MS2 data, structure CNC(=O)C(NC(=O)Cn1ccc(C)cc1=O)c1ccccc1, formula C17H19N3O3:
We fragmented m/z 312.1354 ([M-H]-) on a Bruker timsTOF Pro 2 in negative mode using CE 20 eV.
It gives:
255.114 : 100 [C15H15N2O2-],
122.061 : 49 [C7H8NO-],
189.067 : 37 [C10H9N2O2-],
312.135 : 34 [C17H18N3O3-],
108.046 : 31 [C6H6NO-]
Collision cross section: 179.4
